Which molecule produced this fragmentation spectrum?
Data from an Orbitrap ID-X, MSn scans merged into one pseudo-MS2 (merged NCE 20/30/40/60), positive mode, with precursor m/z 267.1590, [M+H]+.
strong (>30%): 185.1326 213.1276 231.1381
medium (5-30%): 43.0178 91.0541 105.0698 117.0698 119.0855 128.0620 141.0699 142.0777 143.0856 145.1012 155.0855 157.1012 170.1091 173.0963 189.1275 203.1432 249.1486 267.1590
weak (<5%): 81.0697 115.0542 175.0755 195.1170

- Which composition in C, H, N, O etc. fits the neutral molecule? C15H22O4
- Exam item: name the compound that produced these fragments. Zedoalactone c
- Tentative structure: CC1=C2CC3C(CCC3(C)O)C(C)(O)CC2OC1=O
- Which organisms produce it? Curcuma zedoaria, Curcuma phaeocaulis, Curcuma aeruginosa
